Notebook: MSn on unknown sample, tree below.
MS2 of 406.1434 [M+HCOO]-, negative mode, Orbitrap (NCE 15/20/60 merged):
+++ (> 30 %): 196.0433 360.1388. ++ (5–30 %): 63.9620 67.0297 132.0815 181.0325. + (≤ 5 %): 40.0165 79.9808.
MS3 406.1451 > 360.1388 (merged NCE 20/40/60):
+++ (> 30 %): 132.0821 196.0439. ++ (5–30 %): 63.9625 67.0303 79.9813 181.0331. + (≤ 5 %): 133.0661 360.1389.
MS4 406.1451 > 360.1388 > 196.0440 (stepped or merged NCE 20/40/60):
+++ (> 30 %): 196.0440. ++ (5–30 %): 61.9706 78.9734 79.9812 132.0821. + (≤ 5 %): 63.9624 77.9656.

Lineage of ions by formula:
C19H24N3O5S- -(CH2O2)-> C18H22N3O3S- -(C9H12N2O)-> C9H10NO2S-
Question: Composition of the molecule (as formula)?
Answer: C18H23N3O3S
Question: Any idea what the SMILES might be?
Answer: C1(NS(=O)(=O)c2cccc(C3CC3)c2)CC(Cn2cccn2)CC1O
